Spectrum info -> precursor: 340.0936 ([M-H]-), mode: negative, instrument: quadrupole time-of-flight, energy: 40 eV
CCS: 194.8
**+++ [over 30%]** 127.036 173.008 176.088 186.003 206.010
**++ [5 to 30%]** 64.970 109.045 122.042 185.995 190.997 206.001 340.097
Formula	C15H17F2N3O2S
Precursor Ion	C15H16F2N3O2S-
Smiles	Cc1cc(S(=O)(=O)NCC2CCn3ccnc3C2)c(F)cc1F
